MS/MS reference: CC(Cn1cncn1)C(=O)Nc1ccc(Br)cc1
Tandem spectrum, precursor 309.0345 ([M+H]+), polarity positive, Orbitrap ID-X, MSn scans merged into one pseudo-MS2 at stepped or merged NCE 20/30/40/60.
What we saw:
63.023 / 7.6
64.031 / 9.1
70.040 / 4.2 C2H4N3+
76.031 / 4.7 C6H4+
91.042 / 43.6 C6H5N+
116.933 / 4.7
142.949 / 14.1
169.960 / 100.0 C6H5BrN+
182.955 / 4.1
197.955 / 50.3 C7H5BrNO+
240.002 / 77.8 C10H11BrNO+
309.035 / 38.1 C12H14BrN4O+
